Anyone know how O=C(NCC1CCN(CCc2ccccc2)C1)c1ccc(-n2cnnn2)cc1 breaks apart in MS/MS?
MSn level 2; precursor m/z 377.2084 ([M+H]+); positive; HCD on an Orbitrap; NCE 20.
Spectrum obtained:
**Intense [over 30%]** 145.040 205.170 [C13H21N2+] 349.202
**Moderate [5 to 30%]** 105.070 [C8H9+] 131.060 134.097 [C9H12N+] 158.071 174.128 [C12H16N+] 186.128 [C13H16N+] 188.144 [C13H18N+] 331.192
**Faint [up to 5%]** 257.140
